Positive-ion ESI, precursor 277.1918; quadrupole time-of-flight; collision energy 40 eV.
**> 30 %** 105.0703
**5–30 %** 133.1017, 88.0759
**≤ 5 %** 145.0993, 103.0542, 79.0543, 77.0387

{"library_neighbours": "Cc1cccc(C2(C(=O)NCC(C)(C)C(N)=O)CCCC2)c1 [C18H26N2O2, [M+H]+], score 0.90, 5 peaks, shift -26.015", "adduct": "[M+H]+", "formula": "C16H24N2O2", "fragments": "133.1017 C10H13+; 105.0703 C8H9+; 88.0759 C4H10NO+", "diagnostic_ions": "77.0387 = phenyl", "smiles": "Cc1ccccc1CC(C)NCC(=O)N1CCOCC1"}
